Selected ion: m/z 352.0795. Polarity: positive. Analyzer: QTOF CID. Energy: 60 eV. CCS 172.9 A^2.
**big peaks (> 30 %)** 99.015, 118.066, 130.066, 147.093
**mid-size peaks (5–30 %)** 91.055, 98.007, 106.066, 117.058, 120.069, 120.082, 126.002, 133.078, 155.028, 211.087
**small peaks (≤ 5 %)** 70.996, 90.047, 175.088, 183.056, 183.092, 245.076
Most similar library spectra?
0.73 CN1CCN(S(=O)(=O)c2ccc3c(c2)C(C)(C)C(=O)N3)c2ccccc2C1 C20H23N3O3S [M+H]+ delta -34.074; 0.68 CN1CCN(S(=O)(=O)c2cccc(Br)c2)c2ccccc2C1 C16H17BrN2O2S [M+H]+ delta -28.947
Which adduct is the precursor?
[M+H]+
Formula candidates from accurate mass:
C14H13F4NO5 (-2.2 ppm), C11H14FN3O9 (+2.3 ppm), C15H17N3O3S2 (+3.1 ppm), C12H15F2N3O5S (+6.2 ppm), C17H18ClNO3S (+7.5 ppm); 106 CHNOPSFCl formulas within 10 ppm
Suggest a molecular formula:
C15H17N3O3S2
Which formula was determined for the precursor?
C15H18N3O3S2+
Exercise: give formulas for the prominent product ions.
147.093 C9H11N2+; 130.066 C9H8N+; 126.002 C5H4NOS+; 118.066 C8H8N+; 117.058 C8H7N+; 99.015 C4H5NS+; 98.007 C4H4NS+; 91.055 C7H7+
Unsaturation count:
9
Putative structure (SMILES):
CS(=O)(=O)N1CCN(C(=O)Cc2cncs2)Cc2ccccc21
Compound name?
1-(1-methanesulfonyl-2,3,4,5-tetrahydro-1H-1,4-benzodiazepin-4-yl)-2-(1,3-thiazol-5-yl)ethan-1-one
